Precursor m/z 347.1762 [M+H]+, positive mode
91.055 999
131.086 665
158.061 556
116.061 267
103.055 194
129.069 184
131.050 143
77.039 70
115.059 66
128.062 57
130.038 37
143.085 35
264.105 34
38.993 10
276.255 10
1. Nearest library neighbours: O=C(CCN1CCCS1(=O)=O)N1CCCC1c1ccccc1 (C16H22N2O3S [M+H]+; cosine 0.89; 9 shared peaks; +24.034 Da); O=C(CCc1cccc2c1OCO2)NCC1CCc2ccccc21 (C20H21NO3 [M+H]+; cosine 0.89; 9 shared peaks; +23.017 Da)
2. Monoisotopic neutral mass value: 346.1681
3. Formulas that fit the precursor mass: C19H23FN2O3 (-1.0 ppm), C22H22N2O2 (+2.3 ppm), C17H22F4N2O (+6.1 ppm), C13H29F2N2O2PS (+9.8 ppm); 55 CHNOPSFCl formulas within 10 ppm
4. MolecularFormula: C22H22N2O2
5. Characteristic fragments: 91.055 = benzyl/tropylium; 77.039 = phenyl
6. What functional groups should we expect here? amide; lactam; benzene ring
7. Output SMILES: C1CCc2ccccc2C1N(C)C(=O)CN1C(=C)c2ccccc2C1=O
8. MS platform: Bruker timsTOF Pro 2
9. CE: 60 eV
